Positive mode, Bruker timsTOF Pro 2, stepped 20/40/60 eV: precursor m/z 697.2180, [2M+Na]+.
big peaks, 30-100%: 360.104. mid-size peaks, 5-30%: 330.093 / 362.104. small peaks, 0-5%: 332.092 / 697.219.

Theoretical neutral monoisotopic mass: 337.1136. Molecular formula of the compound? C20H19NO2S. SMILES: c12ccsc1C(CC(=O)NCc1ccc3ccccc3c1)OCC2.
